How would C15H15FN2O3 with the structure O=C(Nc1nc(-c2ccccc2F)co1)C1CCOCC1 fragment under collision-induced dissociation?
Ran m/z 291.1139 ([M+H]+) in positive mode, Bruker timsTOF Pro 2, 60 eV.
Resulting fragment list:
83.0296 5
89.0389 34
109.0454 100 C7H6F+
116.0498 31 C8H6N+
117.0572 2 C8H7N+
131.0615 4
135.0479 10 C8H6FN+
136.0564 27 C8H7FN+
179.0619 18 C9H8FN2O+
Collision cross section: 164.4
